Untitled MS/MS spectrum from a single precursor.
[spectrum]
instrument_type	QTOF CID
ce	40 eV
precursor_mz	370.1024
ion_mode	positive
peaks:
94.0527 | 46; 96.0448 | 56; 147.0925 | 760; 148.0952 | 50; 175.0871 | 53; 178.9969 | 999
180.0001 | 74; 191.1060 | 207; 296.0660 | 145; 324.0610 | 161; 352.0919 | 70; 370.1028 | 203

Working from [M+H]+: M = 370.1024 - 1.0073 = 369.0951 Da.
Mass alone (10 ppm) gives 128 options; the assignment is C19H16FN3O2S, error +1.1 ppm, RDBE 13.
So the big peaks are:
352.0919 C19H15FN3OS+, loss of water (H2O)
324.0610 C17H11FN3OS+, loss of C2H6O
296.0660 C16H11FN3S+, loss of C3H6O2 (methyl acetate or propionic acid)
178.9969 C9H4FOS+, loss of C10H13N3O
96.0448 C5H6NO+, loss of C14H11FN2OS
Product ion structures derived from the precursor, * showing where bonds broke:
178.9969 *C(=O)c1cc2cc(F)ccc2s1
96.0448 *C1CCCN(*)C1=O
Pretty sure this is C1(=O)C(NC(=O)c2cc3cc(F)ccc3s2)CCCN1c1cccnc1 - formula checks out as C19H16FN3O2S.
